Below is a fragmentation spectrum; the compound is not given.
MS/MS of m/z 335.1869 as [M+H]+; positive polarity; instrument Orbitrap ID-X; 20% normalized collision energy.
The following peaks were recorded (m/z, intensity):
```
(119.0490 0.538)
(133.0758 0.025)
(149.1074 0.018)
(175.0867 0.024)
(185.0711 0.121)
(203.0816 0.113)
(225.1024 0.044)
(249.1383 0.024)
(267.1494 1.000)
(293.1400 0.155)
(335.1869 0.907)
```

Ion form [M+H]+; neutral M computed as 335.1869 - 1.0073 = 334.1796.
17 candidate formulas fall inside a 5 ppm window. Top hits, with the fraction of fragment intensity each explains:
C12H24ClFN8 -0.1 ppm, 65%
C20H22N4O +0.8 ppm, 95%
C10H20F2N10O +2.0 ppm, 93%
C8H25F2N8O2P -3.0 ppm, 64%
Record: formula C20H22N4O; mass accuracy +0.8 ppm; RDBE 12; chosen by fragment support.
Candidate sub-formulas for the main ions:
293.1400 C17H17N4O+, loss of propene (C3H6)
267.1494 C17H19N2O+, loss of C3H4N2
225.1024 C14H13N2O+, loss of C6H10N2
185.0711 C11H9N2O+, loss of C9H14N2
119.0490 C8H7O+, loss of C12H16N4
Hence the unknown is CC(C)N(Cc1ccccn1)C(=O)c1cccc(Cn2ccnc2)c1, corresponding to C20H22N4O.
